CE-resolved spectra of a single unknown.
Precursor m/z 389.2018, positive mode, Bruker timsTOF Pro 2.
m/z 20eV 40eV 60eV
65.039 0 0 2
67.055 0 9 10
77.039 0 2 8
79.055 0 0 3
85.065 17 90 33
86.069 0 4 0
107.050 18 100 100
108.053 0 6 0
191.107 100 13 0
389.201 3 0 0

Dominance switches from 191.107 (C12H15O2+) to 107.050 (C7H7O+) across the collision energy range.
ADDUCT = [M+H]+
FRAGMENTS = 191.107 C12H15O2+, 107.050 C7H7O+, 85.065 C5H9O+, 67.055 C5H7+
FORMULA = C20H28N4O2S
NAME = 1-(3-methyl-1,2,4-thiadiazol-5-yl)-4-({4-[(oxolan-2-yl)methoxy]phenyl}methyl)-1,4-diazepane
SMILES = Cc1nsc(N2CCCN(Cc3ccc(OCC4CCCO4)cc3)CC2)n1
